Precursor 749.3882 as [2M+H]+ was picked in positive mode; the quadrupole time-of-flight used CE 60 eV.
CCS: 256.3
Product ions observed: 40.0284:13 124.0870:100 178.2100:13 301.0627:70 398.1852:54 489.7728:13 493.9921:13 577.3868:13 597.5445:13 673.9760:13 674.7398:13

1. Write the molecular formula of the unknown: C18H26N6OS
2. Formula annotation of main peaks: 124.0870 C6H10N3+
3. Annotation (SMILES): Cc1cnc(C(C)NC(=O)N2CCCCC2c2nnc3n2CCCC3)s1
